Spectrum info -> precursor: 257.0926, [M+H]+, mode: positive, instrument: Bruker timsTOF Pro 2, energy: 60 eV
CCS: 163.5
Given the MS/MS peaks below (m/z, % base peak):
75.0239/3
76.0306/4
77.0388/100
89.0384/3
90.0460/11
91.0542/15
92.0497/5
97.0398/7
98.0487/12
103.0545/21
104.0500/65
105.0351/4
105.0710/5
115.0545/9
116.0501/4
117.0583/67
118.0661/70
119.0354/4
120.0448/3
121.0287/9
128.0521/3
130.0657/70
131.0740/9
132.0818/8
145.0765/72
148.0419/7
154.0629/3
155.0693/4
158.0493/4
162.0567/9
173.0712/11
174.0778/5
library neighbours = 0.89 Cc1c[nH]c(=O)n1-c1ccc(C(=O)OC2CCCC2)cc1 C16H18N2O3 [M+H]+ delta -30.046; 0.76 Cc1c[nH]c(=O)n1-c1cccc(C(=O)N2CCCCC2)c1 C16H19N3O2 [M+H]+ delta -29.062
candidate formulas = C7H18ClN4O2P (-1.0 ppm), C14H12N2O3 (+2.1 ppm), C8H13N6O2P (+6.1 ppm); 26 CHNOPSFCl formulas within 10 ppm
formula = C14H12N2O3
fragments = 145.0765 C9H9N2+, 91.0542 C7H7+, 77.0388 C6H5+
diagnostic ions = 105.0351 = benzoyl; 77.0388 = phenyl
groups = ester, benzene ring, imidazole, alkyne
smiles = C#CCOC(=O)c1ccc(-n2c(C)c[nH]c2=O)cc1
